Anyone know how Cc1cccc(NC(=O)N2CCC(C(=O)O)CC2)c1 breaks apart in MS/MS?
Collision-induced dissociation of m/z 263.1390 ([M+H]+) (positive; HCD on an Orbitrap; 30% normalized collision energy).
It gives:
'263.1386' '3' [C14H19N2O3+]; '156.0653' '11' [C7H10NO3+]; '134.0599' '3' [C8H8NO+]; '130.0861' '93' [C6H12NO2+]; '128.0704' '8' [C6H10NO2+]; '112.0755' '100' [C6H10NO+]
'110.0599' '3' [C6H8NO+]; '84.0806' '29' [C5H10N+]
